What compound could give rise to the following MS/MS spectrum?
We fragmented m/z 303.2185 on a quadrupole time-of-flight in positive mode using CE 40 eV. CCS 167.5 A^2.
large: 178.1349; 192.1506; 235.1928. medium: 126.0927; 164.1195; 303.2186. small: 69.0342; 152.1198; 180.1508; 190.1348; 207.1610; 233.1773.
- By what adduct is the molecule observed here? [M+H]+
- Which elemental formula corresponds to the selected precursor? C17H27N4O+
- Composition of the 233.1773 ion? C13H21N4+
- Top-ranked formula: C17H26N4O
- Which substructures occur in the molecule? amide; aniline nitrogen; pyrimidine
- Resolved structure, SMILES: CCc1cc(CC)nc(N2CCCN(C(=O)C3CC3)CC2)n1
- Compound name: 1-cyclopropanecarbonyl-4-(4,6-diethylpyrimidin-2-yl)-1,4-diazepane
